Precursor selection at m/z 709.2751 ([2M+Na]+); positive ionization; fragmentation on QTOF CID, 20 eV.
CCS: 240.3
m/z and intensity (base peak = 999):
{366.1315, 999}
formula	C19H21NO5
precursor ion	C38H42N2NaO10+
